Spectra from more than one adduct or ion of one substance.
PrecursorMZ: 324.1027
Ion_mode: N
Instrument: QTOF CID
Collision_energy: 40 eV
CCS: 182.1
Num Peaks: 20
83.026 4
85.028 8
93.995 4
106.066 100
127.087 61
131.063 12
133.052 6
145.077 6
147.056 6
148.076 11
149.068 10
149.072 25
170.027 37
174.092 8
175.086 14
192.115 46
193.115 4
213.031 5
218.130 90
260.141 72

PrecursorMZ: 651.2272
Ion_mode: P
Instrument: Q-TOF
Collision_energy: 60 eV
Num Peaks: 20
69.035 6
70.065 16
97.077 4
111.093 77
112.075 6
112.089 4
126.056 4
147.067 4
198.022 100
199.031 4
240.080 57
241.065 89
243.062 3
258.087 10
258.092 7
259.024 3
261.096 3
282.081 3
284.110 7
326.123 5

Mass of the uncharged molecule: 325.1100 from 324.1027 as [M-H]-, 325.1100 from 651.2272 as [2M+H]+.
FORMULA	C14H19N3O4S
FRAGMENTS	from the [2M+H]+ precursor, 240.080 C10H14N3O2S+; 198.022 C8H8NO3S+; 112.075 C6H10NO+; 111.093 C6H11N2+; 70.065 C4H8N+
SMILES	CNS(=O)(=O)c1ccc(C(=O)N2CCNC(=O)CC2C)cc1
